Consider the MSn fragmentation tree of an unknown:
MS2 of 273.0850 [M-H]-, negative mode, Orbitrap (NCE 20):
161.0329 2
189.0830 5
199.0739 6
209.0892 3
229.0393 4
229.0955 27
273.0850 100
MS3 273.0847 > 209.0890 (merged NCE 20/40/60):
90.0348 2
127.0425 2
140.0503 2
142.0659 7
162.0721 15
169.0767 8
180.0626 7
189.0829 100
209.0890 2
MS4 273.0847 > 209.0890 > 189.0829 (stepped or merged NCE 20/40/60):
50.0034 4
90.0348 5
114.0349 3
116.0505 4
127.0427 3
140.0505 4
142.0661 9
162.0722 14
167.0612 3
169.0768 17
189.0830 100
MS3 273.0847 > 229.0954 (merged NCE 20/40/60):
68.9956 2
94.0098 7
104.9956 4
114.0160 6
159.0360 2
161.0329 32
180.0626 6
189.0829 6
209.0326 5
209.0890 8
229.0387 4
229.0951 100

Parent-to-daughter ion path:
C12H12F3N2O2- -(CHFO2)-> C11H11F2N2- -(FH)-> C11H10FN2-
C12H12F3N2O2- -(CO2)-> C11H12F3N2-
- Deduce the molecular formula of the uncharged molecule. C12H13F3N2O2
- Any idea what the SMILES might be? O=C(O)C1CCN(c2ccc(C(F)(F)F)cn2)CC1
